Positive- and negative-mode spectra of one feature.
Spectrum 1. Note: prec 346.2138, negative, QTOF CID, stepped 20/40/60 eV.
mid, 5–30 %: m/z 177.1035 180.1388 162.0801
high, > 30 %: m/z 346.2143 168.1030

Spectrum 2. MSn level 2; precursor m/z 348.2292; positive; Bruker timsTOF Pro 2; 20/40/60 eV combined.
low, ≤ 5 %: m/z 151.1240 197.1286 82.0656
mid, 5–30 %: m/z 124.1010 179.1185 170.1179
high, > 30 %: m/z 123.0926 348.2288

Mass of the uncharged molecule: 347.2211 from 346.2138 as [M-H]-, 347.2219 from 348.2292 as [M+H]+.
1. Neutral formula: C19H29N3O3
2. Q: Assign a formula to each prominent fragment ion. from the [M-H]- precursor, 180.1388 C11H18NO-, 177.1035 C10H13N2O-, 168.1030 C9H14NO2-, 162.0801 C9H10N2O-
3. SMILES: Cc1nn(C)c(C)c1CC(C)C(=O)N1C(C(=O)O)CC2CCCCC21
4. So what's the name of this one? 1-[2-methyl-3-(1,3,5-trimethyl-1H-pyrazol-4-yl)propanoyl]-octahydro-1H-indole-2-carboxylic acid
